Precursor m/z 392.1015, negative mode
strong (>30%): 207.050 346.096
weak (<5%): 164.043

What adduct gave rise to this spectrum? [M+HCOO]-. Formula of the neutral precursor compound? C13H16F3N5OS. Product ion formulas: 346.096 C13H15F3N5OS-, 207.050 C6H6F3N4O-. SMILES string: CCc1cnc(CCNC(=O)Nc2cnn(CC(F)(F)F)c2)s1. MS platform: Bruker timsTOF Pro 2. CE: 20 eV. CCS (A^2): 190.5.
